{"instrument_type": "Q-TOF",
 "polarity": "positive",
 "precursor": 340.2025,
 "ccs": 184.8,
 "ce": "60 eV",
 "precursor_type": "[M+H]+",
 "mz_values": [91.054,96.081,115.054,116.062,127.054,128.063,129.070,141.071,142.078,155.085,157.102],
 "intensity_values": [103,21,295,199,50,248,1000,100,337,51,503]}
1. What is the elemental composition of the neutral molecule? C20H25N3O2
2. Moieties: imide, secondary amine, urea, benzene ring
3. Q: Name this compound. 8-[(1,2,2a,3,4,5-hexahydroacenaphthylen-1-yl)amino]-1,3-diazaspiro[4.5]decane-2,4-dione
4. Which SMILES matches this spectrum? O=C1NC(=O)C2(CCC(NC3CC4CCCc5cccc3c54)CC2)N1
